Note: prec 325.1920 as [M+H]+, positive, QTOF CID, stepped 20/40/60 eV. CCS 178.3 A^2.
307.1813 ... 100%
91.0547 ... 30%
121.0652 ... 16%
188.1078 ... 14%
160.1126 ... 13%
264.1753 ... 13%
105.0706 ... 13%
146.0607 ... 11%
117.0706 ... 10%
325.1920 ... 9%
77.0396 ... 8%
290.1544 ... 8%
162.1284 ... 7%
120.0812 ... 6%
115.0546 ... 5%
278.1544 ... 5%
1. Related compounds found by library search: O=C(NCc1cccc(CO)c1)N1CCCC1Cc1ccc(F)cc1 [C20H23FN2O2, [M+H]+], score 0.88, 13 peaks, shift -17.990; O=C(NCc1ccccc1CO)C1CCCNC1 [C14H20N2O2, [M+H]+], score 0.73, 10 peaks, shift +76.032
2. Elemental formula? C20H24N2O2
3. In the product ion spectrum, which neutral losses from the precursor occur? H2O (water) to 307.1813
4. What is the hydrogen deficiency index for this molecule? 10
5. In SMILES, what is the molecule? C1(c2ccccc2)CCCN(C(=O)NCc2cccc(CO)c2)C1
